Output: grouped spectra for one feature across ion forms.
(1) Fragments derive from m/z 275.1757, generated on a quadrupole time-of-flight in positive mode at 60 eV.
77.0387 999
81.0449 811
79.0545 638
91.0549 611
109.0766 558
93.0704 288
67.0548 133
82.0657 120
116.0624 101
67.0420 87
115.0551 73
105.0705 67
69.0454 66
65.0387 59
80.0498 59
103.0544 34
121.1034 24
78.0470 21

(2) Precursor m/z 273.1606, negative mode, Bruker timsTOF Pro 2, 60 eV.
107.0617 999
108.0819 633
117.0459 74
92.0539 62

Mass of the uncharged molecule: 274.1684 from 275.1757 as [M+H]+; 274.1679 from 273.1606 as [M-H]-.
Suggest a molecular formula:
C16H22N2O2
Note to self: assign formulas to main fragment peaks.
from the [M+H]+ precursor, 109.0766 C6H9N2+, 91.0549 C7H7+, 81.0449 C4H5N2+, 79.0545 C6H7+, 77.0387 C6H5+
Enter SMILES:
c1(C2CC2)cnn(C2(C(=O)O)CCCC3(CCC3)C2)c1
